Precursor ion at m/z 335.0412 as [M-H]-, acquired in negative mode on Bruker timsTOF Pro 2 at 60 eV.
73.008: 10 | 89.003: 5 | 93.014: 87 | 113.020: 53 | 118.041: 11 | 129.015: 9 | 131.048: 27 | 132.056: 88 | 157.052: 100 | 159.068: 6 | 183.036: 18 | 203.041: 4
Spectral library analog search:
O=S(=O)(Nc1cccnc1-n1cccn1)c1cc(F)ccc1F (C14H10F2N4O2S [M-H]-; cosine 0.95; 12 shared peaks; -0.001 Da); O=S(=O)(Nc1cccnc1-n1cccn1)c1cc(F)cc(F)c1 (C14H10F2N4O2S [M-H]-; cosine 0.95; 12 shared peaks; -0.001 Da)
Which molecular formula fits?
C14H10F2N4O2S
Peak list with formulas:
157.052 C8H5N4-, 113.020 C6H3F2-, 93.014 C6H2F-
Seeing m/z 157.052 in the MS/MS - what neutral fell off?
C6H4F2O2S
Molecule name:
2,4-difluoro-N-[2-(1H-pyrazol-1-yl)pyridin-3-yl]benzene-1-sulfonamide
What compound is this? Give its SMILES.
O=S(=O)(Nc1cccnc1-n1cccn1)c1ccc(F)cc1F
